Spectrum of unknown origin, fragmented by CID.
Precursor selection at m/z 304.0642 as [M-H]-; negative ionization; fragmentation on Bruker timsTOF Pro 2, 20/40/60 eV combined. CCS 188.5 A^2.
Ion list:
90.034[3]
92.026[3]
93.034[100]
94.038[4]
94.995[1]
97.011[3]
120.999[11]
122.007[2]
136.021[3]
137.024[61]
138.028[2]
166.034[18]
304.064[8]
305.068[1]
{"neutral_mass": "305.0722", "precursor_ion": "C15H14NO4S-", "fragments": "166.034 C8H8NOS-, 137.024 C7H5O3-, 120.999 C6H3NS-, 97.011 C5H5S-, 93.034 C6H5O-", "formula": "C15H15NO4S", "smiles": "C(=O)(O)c1ccc(OCCNC(=O)c2ccc(C)s2)cc1"}
